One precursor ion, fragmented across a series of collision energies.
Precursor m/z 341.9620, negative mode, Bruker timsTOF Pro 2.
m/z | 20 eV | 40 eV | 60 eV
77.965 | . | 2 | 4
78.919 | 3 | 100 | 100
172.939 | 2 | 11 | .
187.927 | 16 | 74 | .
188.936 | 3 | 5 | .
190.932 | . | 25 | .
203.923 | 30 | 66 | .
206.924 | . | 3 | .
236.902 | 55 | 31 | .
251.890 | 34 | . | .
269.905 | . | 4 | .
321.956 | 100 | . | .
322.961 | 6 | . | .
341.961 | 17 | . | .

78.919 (Br-) becomes the base peak at high energy, while 321.956 (C10H10BrFNO3S-) holds that role at low energy.
- Which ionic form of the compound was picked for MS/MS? [M-H]-
- What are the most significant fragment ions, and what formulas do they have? 321.956 C10H10BrFNO3S-; 236.902 C6H3BrFO2S-; 190.932 C6H2BrF2-; 78.919 Br-
- Neutral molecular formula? C10H12BrF2NO3S
- Structure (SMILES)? CCC(CO)NS(=O)(=O)c1ccc(F)c(Br)c1F
